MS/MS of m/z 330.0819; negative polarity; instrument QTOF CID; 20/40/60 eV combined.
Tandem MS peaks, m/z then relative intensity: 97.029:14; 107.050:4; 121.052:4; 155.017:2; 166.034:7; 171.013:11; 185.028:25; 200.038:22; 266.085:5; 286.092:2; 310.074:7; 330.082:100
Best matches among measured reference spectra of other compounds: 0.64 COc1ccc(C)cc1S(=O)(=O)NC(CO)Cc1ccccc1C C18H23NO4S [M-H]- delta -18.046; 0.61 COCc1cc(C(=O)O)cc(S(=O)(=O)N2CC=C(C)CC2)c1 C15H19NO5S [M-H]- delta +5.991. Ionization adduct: [M-H]-. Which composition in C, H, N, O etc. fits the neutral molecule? C14H18FNO5S. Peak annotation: 200.038 C8H10NO3S-; 185.028 C8H9O3S-; 171.013 C7H7O3S-; 166.034 C5H9FNO2S-; 97.029 C5H5O2-. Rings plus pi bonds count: 6. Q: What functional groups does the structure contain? carboxylic acid; methoxy; sulfonamide; benzene ring; pyrrolidine. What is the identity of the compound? 2-fluoro-2-[1-(2-methoxy-5-methylbenzenesulfonyl)pyrrolidin-3-yl]acetic acid. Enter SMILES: COc1ccc(C)cc1S(=O)(=O)N1CCC(C(F)C(=O)O)C1.
